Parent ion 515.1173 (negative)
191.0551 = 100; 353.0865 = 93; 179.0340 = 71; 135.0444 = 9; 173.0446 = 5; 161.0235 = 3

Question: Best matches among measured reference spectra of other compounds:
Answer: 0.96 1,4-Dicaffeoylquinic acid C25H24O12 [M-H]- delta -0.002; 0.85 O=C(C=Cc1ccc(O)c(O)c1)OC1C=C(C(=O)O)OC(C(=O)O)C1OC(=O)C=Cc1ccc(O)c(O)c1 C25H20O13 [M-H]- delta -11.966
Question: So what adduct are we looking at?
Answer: [M-H]-
Question: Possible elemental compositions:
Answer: C18H20F3N8O5P (-0.1 ppm), C28H22FN2O5P (-0.9 ppm), C16H30ClFO15 (-2.2 ppm), C18H17F5N10OS (+3.5 ppm), C25H24O12 (-4.3 ppm); 280 CHNOPSFCl formulas within 5 ppm
Question: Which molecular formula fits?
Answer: C25H24O12
Question: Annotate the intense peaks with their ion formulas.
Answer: 353.0865 C16H17O9-, 191.0551 C7H11O6-, 179.0340 C9H7O4-
Question: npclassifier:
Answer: Shikimates and Phenylpropanoids / Phenylpropanoids (C6-C3)
Question: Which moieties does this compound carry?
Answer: carboxylic acid, ester, phenol, alcohol, benzene ring
Question: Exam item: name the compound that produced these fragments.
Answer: Dicaffeoylquinic acid
Question: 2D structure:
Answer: c1c(C=CC(=O)OC2CC(O)(C(=O)O)CC(OC(=O)C=Cc3ccc(O)c(O)c3)C2O)ccc(O)c1O
Question: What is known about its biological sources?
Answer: Ipomoea batatas, Solidago canadensis and 45 more
Question: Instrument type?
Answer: Orbitrap ID-X
Question: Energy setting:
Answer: NCE 30%
